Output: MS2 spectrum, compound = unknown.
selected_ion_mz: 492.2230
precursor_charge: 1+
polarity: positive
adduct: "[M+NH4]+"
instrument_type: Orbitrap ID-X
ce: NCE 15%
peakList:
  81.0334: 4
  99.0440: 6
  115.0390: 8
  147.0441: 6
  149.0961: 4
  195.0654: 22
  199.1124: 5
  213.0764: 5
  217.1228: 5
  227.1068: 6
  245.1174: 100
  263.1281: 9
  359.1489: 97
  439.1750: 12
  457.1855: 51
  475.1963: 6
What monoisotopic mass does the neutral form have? 474.1890
Which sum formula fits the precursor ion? C25H34NO9+
Chemical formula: C25H30O9
Biosynthetic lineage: Terpenoids; Sesquiterpenoids
Tentative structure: C=C1CC(OC(=O)C(=CCO)COC(=O)C(C)=CCO)C2C(=C)C(=O)OC2C2C(C)C(=O)CC12
